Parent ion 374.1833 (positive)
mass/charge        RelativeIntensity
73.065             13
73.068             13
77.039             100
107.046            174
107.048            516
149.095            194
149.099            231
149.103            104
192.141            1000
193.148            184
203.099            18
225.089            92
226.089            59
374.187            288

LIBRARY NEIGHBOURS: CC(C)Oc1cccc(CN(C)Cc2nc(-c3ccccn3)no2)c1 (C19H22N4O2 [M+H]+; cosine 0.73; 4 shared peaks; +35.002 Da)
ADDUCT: [M+Na]+
FORMULA: C21H25N3O2
DIAGNOSTIC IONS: 77.039 = phenyl
NAME: methyl({[3-(4-methylphenyl)-1,2,4-oxadiazol-5-yl]methyl}){[3-(propan-2-yloxy)phenyl]methyl}amine
SMILES: Cc1ccc(-c2noc(CN(C)Cc3cccc(OC(C)C)c3)n2)cc1
INSTRUMENT: Bruker timsTOF Pro 2
COLLISION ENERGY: stepped 20/40/60 eV
CCS: 188.8
